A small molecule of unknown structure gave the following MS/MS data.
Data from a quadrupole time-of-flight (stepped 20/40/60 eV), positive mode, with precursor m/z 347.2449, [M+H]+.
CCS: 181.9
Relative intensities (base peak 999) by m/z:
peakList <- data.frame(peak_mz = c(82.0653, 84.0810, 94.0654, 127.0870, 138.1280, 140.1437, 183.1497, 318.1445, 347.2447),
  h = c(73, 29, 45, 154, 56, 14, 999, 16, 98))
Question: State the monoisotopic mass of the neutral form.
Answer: 346.2369
Question: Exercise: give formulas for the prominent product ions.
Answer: 183.1497 C10H19N2O+; 138.1280 C9H16N+; 127.0870 C6H11N2O+; 94.0654 C6H8N+; 82.0653 C5H8N+
Question: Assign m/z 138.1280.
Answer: C9H16N+
Question: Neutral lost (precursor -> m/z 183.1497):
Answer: C9H12N2O
Question: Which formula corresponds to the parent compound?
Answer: C19H30N4O2
Question: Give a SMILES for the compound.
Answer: CC(C)CN1CCC(CNC(=O)NCCC(=O)Nc2ccccc2)C1
Question: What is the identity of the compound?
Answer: 3-[({[1-(2-methylpropyl)pyrrolidin-3-yl]methyl}carbamoyl)amino]-N-phenylpropanamide
